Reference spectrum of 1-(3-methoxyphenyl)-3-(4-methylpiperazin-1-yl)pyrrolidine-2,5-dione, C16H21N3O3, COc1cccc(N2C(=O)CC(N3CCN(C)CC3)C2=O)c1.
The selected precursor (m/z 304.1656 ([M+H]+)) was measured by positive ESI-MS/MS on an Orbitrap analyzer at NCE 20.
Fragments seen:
**Big peaks [30-100%]** 304.1654
**Mid-size peaks [5-30%]** 101.1067, 204.0651
**Small peaks [0-5%]** 127.1224
